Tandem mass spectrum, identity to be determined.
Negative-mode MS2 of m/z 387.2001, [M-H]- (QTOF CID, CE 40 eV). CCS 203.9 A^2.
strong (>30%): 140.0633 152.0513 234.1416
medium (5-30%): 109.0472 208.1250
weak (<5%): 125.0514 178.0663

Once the [M-H]- adduct is accounted for, M = 387.2001 + 1.0073 = 388.2074 Da.
Formula: C21H26F2N4O, -0.2 ppm, RDBE 10 (one of 70 candidates at 10 ppm).
So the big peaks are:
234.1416 C13H17FN3-, loss of C8H8FNO
208.1250 C11H15FN3-, loss of C10H10FNO
152.0513 C8H7FNO-, loss of C13H18FN3
140.0633 C6H7FN3-, loss of C15H18FNO
So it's CCc1ncnc(N2CCC(C(C)NC(=O)c3ccc(F)c(C)c3)CC2)c1F, which fits C21H26F2N4O.
